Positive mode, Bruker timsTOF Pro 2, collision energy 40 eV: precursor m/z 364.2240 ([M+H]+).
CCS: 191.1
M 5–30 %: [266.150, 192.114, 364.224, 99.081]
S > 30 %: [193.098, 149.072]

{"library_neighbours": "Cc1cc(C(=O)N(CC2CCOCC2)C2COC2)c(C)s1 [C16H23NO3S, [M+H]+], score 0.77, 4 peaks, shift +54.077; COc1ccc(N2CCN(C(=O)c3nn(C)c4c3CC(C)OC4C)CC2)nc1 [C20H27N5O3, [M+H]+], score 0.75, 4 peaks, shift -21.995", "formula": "C19H29N3O4", "smiles": "CC1Cc2c(C(=O)N(CC3CCOCC3)C3COC3)nn(C)c2C(C)O1"}
